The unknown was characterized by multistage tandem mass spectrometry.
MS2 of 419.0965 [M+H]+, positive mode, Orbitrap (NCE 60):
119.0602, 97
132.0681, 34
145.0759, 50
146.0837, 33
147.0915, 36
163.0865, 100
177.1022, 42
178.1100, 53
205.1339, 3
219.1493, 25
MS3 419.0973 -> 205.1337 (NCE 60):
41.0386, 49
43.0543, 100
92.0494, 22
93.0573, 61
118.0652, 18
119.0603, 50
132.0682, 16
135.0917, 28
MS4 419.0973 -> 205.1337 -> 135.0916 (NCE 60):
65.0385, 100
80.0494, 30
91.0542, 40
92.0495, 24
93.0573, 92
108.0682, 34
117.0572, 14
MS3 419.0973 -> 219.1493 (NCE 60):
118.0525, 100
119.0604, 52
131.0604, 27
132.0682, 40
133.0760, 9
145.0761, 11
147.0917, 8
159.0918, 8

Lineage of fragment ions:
C20H24BrN2O3+ -(C8H7BrO2)-> C12H17N2O+ -(C4H6O)-> C8H11N2+
C20H24BrN2O3+ -(C7H5BrO2)-> C13H19N2O+
- Which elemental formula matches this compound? C20H23BrN2O3
- Compound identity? 2-(4-bromophenoxy)-2-methyl-N-(2-morpholin-4-ylphenyl)propanamide
- Predicted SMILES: CC(C)(Oc1ccc(Br)cc1)C(=O)Nc1ccccc1N1CCOCC1
